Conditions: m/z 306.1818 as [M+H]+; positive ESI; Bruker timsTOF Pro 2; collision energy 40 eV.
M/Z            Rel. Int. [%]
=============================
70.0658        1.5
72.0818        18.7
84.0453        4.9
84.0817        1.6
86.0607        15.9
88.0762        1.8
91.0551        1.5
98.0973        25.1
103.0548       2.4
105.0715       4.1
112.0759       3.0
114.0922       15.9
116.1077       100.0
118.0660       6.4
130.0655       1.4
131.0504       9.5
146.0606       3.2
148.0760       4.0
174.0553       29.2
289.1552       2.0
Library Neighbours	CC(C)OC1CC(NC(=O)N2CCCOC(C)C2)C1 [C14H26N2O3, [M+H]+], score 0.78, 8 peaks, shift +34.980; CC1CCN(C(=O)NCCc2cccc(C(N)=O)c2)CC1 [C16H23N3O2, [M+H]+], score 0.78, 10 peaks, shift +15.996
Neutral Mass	305.1739
Formula	C16H23N3O3
Smiles	C(=O)(NCCc1cccc(C(N)=O)c1)N1CCCOC(C)C1
